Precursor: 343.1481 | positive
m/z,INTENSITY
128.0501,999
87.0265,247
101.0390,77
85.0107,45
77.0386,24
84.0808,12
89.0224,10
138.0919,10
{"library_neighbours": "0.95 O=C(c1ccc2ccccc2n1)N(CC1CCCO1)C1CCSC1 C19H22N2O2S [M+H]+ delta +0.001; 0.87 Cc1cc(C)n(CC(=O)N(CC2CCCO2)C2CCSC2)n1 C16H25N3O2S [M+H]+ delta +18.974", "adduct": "[M+H]+", "neutral_mass": "342.1402", "candidate_formulas": "C19H22N2O2S (+1.8 ppm), C17H27O3PS (-3.0 ppm), C14H22F4N2OS (+5.6 ppm), C10H21F2N6O3P (+8.0 ppm); 65 CHNOPSFCl formulas within 10 ppm", "formula": "C19H22N2O2S", "smiles": "O=C(c1nccc2ccccc12)N(CC1CCCO1)C1CCSC1", "name": "N-[(oxolan-2-yl)methyl]-N-(thiolan-3-yl)isoquinoline-1-carboxamide", "instrument": "Bruker timsTOF Pro 2", "collision_energy": "60 eV", "ccs": "179.5"}
